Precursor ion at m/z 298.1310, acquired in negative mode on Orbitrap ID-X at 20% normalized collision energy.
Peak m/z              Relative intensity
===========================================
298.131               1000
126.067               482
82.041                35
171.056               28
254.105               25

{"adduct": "[M-H]-", "candidate_formulas": "C15H17N5O2 (+0.2 ppm), C11H22FNO7 (+0.8 ppm), C10H17F4N5O (+4.5 ppm); 12 CHNOPSFCl formulas within 5 ppm", "formula": "C15H17N5O2", "smiles": "c1(CC(C)O)cn(CCc2nc3ccccc3c(=O)[nH]2)nn1"}
